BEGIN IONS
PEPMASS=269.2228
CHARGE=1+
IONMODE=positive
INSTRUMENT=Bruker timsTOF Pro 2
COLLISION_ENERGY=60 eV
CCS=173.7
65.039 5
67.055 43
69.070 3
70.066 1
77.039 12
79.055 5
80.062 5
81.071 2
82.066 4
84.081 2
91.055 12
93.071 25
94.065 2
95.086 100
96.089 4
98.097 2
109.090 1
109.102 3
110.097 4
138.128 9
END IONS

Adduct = [M+H]+
Formula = C15H28N2O2
Precursor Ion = C15H29N2O2+
Smiles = CC(NCC1CCCCC1O)C(=O)NC1CCCC1
